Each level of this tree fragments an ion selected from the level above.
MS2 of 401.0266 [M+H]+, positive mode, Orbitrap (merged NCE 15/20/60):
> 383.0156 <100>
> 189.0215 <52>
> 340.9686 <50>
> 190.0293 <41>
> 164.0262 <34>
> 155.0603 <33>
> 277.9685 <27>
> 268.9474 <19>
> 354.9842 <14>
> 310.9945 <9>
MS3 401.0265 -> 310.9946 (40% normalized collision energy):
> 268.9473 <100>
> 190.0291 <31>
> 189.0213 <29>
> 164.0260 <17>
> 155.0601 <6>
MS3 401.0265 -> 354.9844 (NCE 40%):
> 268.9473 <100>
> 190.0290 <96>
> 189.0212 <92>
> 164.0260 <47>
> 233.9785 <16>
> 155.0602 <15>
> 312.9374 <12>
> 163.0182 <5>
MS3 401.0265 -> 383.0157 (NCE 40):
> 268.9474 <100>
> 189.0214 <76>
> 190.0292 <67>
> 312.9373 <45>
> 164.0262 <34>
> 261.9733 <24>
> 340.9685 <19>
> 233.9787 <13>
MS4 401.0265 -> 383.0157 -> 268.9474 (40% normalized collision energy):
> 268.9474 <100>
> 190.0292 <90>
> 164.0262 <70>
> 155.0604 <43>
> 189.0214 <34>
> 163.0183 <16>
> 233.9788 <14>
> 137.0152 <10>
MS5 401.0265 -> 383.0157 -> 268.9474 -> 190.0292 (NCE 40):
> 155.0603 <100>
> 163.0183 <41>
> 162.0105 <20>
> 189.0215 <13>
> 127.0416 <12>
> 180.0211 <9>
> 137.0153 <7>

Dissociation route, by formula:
C16H19BrClN2O3+ -(C3H6O3)-> C13H13BrClN2+
C16H19BrClN2O3+ -(C2H6O)-> C14H13BrClN2O2+
C16H19BrClN2O3+ -(H2O)-> C16H17BrClN2O2+ -(C6H10O2)-> C10H7BrClN2+
formula: C16H18BrClN2O3
smiles: CCOC(=O)c1nc(Br)n(C(C)C)c1C(O)c1ccc(Cl)cc1
